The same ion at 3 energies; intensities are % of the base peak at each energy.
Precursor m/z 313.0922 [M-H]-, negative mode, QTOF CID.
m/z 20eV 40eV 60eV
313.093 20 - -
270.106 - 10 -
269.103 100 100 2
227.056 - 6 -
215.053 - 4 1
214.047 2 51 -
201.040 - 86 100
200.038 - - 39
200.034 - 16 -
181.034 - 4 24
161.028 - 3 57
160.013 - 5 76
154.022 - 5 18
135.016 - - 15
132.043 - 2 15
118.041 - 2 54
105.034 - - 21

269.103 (C12H12F3N4-) is most intense at low collision energy but is overtaken by 201.040 (C7H4F3N4-) at high collision energy.
For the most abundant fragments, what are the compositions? 269.103 C12H12F3N4-, 201.040 C7H4F3N4-, 118.041 C6H4N3-
Which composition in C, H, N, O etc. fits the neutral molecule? C13H13F3N4O2
Proposed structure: O=C(O)C1CCCN(c2nccn3nc(C(F)(F)F)cc23)C1
